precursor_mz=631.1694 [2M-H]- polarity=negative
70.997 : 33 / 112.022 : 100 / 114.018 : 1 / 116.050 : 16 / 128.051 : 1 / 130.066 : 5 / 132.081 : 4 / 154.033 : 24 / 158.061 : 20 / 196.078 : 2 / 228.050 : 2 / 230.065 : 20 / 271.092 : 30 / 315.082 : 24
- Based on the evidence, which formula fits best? C16H16N2O3S
- Can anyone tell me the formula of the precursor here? C32H31N4O6S2-
- Interpreted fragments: 271.092 C15H15N2OS-, 154.033 C7H8NOS-, 112.022 C5H6NS-
- Structure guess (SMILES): Cc1nc(C)c(C(=O)N2CC(CC(=O)O)c3ccccc32)s1
- Instrument: Bruker timsTOF Pro 2
- Energy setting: 60 eV
- CCS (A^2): 240.6
